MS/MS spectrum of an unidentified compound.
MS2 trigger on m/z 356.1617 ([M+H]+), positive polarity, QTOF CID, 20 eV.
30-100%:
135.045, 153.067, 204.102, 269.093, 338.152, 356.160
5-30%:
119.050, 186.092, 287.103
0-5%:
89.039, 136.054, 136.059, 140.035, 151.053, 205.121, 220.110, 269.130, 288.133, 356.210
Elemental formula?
C19H21N3O4
Groups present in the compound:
amide, alcohol, benzene ring, pyridine, pyrrolidine
Propose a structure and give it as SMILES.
CNC(=O)c1cc(OC2CCN(C(=O)c3cccc(CO)c3)C2)ccn1
